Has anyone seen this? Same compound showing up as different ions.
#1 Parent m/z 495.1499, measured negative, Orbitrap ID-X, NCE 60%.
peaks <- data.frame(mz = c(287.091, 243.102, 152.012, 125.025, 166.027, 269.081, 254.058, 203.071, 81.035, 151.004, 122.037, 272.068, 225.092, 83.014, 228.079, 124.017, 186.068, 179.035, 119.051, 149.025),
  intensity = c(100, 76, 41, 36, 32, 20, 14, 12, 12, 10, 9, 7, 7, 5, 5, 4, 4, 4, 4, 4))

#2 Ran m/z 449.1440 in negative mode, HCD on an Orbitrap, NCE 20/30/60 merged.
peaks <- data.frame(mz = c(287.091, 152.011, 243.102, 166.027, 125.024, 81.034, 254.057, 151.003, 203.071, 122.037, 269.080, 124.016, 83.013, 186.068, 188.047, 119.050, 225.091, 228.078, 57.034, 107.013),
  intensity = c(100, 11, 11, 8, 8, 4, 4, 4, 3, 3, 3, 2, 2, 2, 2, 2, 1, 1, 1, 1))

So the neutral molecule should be 450.1517 from 495.1499 as [M+HCOO]-; 450.1513 from 449.1440 as [M-H]-.
{"formula": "C22H26O10", "fragments": "from the [M-H]- precursor, 287.091 C16H15O5-, 243.102 C15H15O3-, 166.027 C8H6O4-, 125.024 C6H5O3-, 81.034 C5H5O-", "class": "Phenylpropanoids and polyketides > Flavonoids > Flavonoid glycosides", "smiles": "COc1cc(O)c(C(=O)CCc2ccc(O)cc2)c(OC2OC(CO)C(O)C(O)C2O)c1", "name": "Asebotin"}
